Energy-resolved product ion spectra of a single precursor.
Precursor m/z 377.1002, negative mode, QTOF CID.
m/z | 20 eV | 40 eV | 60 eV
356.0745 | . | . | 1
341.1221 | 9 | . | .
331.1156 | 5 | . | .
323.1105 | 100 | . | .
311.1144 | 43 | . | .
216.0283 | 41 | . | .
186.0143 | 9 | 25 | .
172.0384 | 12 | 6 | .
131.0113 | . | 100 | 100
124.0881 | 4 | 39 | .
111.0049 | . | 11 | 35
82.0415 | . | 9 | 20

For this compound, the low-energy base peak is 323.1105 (C15H14F3N4O-) and the high-energy base peak is 131.0113 (C6H2F3-).
{"adduct": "[M+Cl]-", "fragments": "323.1105 C15H14F3N4O-; 311.1144 C14H14F3N4O-; 216.0283 C9H5F3NO2-; 172.0384 C8H5F3N-; 131.0113 C6H2F3-; 124.0881 C6H10N3-; 111.0049 C6HF2-; 82.0415 C3H4N3-", "formula": "C15H17F3N4O2", "smiles": "CC(C)n1nccc1NC(=O)NC(CO)c1cc(F)c(F)c(F)c1", "name": "1-[2-hydroxy-1-(3,4,5-trifluorophenyl)ethyl]-3-[1-(propan-2-yl)-1H-pyrazol-5-yl]urea"}
